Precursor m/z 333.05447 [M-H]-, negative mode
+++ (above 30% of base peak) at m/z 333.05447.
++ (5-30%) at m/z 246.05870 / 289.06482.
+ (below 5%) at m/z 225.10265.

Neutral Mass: 334.0623
Formula: C15H14N2O5S
Fragments: 289.06482 C14H13N2O3S-; 246.05870 C13H12NO2S-
Neutral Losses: CO2 (carbon dioxide) to 289.06482
Smiles: O=S(=O)(Nc1ccc(C(=O)O)c(C)c1)c1ccc(C(N)=O)cc1
Instrument: Orbitrap ID-X
Collision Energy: 20% (normalized)
